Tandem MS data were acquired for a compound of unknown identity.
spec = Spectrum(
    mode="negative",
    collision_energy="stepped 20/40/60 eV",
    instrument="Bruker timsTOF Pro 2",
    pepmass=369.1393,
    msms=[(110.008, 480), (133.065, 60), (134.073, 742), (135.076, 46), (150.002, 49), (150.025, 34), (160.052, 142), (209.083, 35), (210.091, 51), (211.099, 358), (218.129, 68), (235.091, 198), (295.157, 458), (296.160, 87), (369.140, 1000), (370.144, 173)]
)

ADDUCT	[M-H]-
FORMULA	C19H22N4O2S
SMILES	Cc1c(C#N)c(NC(=O)CSc2ccccn2)n(CC2CCCO2)c1C
